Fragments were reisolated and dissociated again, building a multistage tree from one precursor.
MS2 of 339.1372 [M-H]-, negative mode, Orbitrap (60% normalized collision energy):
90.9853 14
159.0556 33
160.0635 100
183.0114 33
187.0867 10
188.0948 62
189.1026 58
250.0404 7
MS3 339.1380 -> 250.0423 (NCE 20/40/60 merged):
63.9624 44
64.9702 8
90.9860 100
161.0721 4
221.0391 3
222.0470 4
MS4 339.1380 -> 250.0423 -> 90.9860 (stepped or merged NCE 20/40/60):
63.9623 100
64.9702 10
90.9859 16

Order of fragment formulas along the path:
C16H23N2O4S- -(C5H13O)-> C11H10N2O3S- -(C9H7N2O)-> C2H3O2S-
What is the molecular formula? C16H24N2O4S. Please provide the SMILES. N(c1ccc2c(c1)CCC(=O)N2CC)S(=O)(=O)CCOC(C)C.
